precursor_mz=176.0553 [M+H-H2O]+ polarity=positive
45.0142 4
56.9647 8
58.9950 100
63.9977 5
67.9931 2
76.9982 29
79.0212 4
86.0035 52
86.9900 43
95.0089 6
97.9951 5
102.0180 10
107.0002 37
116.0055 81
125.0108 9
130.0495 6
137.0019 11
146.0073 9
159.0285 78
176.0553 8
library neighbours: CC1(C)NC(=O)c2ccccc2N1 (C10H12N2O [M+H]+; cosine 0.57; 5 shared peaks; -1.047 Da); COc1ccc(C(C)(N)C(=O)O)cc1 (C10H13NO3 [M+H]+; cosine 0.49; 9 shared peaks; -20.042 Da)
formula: C5H12BNO4S
fragments: 159.0285 C5H8BO3S+; 130.0495 C4H9BNOS+; 86.9900 C3H3OS+; 79.0212 C2H7OS+; 58.9950 C2H3S+; 45.0142 BH2O2+
neutral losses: H3N (ammonia) to 159.0285, CH2O2 (formic acid (or H2O + CO)) to 130.0495
class: Carboxylic acids and derivatives / Amino acids, peptides, and analogues
groups: carboxylic acid, primary amine, thioether
smiles: C(N)(CSCCB(O)O)C(=O)O
name: S-(2-boronoethyl)-L-cysteine
instrument: Orbitrap ID-X
collision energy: stepped or merged NCE 15/20/60
